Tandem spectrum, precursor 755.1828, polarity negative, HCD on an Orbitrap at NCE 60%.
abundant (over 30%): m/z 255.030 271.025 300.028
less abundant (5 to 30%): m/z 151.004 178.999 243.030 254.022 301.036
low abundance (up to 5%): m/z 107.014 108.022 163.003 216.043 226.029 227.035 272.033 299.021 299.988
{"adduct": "[M-H]-", "formula": "C36H36O18", "smiles": "CC1OC(Oc2c(-c3ccc(O)c(O)c3)oc3cc(O)cc(O)c3c2=O)C(OC2OC(COC(=O)C=Cc3ccc(O)cc3)C(O)C(O)C2O)C(O)C1O", "name": "Quercetin 3-O-[2''-O-(6'''-O-p-coumaroyl)-b-D-glucopyranosyl]-a-L-rhamnopyranoside"}
